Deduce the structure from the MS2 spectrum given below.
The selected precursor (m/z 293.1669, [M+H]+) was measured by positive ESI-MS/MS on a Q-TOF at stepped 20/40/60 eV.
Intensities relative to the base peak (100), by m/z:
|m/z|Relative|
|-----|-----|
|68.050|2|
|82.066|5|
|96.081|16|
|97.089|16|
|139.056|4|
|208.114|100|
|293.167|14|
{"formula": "C16H21FN2O2", "smiles": "O=C(NC1CC1)C1CCCN1CCOc1ccccc1F"}
